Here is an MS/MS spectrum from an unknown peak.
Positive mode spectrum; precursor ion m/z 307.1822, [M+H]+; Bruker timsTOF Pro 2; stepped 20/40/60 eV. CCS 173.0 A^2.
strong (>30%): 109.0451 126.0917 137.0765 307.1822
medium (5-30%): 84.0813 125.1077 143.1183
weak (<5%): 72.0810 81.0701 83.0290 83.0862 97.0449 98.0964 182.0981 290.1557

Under [M+H]+, neutral M equals 307.1822 - 1.0073 = 306.1749 Da.
At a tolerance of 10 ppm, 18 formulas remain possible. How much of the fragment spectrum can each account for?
C17H23FN2O2 +1.9 ppm, 99%
C10H20F2N8O +6.9 ppm, 98%
C15H22F4N2 +9.8 ppm, 72%
C12H21F3N6 -10.0 ppm, 72%
Consensus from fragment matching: C17H23FN2O2 (+1.9 ppm error, RDBE 7).
Going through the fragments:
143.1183 C7H15N2O+, loss of C10H9FO
137.0765 C9H10F+, loss of C8H14N2O2
126.0917 C7H12NO+, loss of C10H12FNO
125.1077 C7H13N2+, loss of C10H11FO2
109.0451 C7H6F+, loss of C10H18N2O2; fluorobenzyl
Which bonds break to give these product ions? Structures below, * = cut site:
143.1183 *NC1CCC(=O)NC1(C)C
137.0765 *C(C)(C)c1cccc(F)c1
126.0917 *C1CCC(=O)NC1(C)C
Pretty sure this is CC(C)(C(=O)NC1CCC(=O)NC1(C)C)c1cccc(F)c1 - formula checks out as C17H23FN2O2.
